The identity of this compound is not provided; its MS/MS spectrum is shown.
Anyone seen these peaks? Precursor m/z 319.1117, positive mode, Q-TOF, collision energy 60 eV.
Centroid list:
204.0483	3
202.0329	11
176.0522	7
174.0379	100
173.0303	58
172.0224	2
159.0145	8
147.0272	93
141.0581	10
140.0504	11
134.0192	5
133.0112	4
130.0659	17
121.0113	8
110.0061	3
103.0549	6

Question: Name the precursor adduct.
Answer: [M+H]+
Question: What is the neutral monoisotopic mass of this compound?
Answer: 318.1038
Question: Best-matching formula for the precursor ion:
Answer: C16H19N2O3S+
Question: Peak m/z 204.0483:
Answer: C11H10NOS+
Question: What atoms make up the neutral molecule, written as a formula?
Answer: C16H18N2O3S
Question: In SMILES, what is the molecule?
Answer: Cc1nc(-c2ccsc2)ccc1C(=O)N1CC(O)CC1CO
